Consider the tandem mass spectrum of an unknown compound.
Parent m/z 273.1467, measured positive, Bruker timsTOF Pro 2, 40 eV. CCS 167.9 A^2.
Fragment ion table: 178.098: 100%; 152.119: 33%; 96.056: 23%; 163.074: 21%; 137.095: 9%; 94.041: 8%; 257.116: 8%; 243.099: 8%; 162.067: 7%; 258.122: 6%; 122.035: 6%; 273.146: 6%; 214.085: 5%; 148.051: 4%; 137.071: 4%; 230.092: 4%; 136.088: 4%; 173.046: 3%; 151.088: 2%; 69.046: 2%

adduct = [M+H]+
formula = C13H16N6O
smiles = c1nc(C(C)(C)C)ncc1NC(=O)c1nccnc1N
name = 3-amino-N-(2-tert-butylpyrimidin-5-yl)pyrazine-2-carboxamide
